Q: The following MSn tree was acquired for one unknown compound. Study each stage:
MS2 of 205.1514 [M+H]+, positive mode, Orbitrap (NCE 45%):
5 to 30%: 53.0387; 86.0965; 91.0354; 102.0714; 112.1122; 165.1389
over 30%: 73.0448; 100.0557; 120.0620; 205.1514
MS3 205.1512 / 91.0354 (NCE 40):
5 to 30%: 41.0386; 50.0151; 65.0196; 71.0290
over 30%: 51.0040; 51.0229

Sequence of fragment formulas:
C10H19F2N2+, minus C6H14N2 gives C4H5F2+
{"formula": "C10H18F2N2", "name": "3',3'-Difluoro-1,4'-bipiperidine", "smiles": "FC1(F)CNCCC1N1CCCCC1"}
